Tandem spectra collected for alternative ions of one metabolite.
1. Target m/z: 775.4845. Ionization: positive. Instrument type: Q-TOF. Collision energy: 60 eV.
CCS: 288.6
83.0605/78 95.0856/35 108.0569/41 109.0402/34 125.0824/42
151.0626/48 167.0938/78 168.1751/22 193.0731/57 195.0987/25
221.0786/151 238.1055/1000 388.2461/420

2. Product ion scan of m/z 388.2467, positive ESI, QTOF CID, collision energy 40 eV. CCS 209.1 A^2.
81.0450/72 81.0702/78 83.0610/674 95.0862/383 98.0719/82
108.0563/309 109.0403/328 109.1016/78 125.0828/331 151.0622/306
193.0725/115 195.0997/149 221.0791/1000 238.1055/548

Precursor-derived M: 387.2386 from 775.4845 as [2M+H]+, 387.2394 from 388.2467 as [M+H]+.
1. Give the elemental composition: C19H29N7O2
2. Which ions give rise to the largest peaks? from the [M+H]+ precursor, 238.1055 C8H12N7O2+, 221.0791 C8H9N6O2+, 151.0622 C6H7N4O+, 95.0862 C7H11+, 83.0610 C4H7N2+
3. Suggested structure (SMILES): Cc1nc(Cn2nnc(NC(=O)NC3CCC4(CCCCC4)CC3)c2C)no1
